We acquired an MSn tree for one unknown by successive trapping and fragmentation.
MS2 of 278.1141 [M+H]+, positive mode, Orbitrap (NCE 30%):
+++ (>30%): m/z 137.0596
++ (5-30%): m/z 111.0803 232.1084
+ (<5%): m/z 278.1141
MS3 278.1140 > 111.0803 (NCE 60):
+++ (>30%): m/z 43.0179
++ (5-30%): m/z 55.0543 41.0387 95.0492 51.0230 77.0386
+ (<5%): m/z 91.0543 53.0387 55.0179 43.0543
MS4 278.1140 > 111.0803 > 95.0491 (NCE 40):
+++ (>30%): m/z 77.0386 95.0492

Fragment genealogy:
C13H16N3O4+ -(C6H5N3O3)-> C7H11O+ -(CH4)-> C6H7O+
Formula	C13H15N3O4
Smiles	n1cc(NC(=O)c2c(C)oc(C)c2C)cn1CC(=O)O
Name	2-[4-(2,4,5-trimethylfuran-3-amido)-1H-pyrazol-1-yl]acetic acid
